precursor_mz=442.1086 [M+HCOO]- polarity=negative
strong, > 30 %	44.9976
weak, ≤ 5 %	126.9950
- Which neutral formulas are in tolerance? C13H24F4NO4PS (+1.1 ppm), C9H22ClF2N7O4S (-1.7 ppm), C10H23ClF2N5O5P (+2.7 ppm), C19H24ClNO4S (-2.7 ppm), C20H19F4NOS (-4.9 ppm); 81 CHNOPSFCl formulas within 5 ppm
- Which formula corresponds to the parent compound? C19H24ClNO4S
- Ion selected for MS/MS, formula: C20H25ClNO6S-
- Suggested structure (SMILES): Cc1cc(C)c(N(CC(O)COc2ccc(Cl)cc2)S(C)(=O)=O)c(C)c1
- Instrument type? Orbitrap ID-X, MSn scans merged into one pseudo-MS2
- Energy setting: stepped or merged NCE 15/20/40/60
